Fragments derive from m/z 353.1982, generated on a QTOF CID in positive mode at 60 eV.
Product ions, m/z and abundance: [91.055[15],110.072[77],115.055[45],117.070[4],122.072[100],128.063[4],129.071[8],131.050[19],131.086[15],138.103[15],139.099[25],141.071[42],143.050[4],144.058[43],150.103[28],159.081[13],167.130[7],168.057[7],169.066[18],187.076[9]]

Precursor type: [M+H]+
Anyone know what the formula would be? C20H24N4O2
Formula, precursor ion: C20H25N4O2+
Which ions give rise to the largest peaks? 150.103 C8H12N3+, 141.071 C11H9+, 122.072 C6H8N3+, 115.055 C9H7+, 110.072 C5H8N3+
Resolved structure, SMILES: Cn1c(CNC(=O)C2CC23CCOc2ccccc23)nnc1C1CCC1
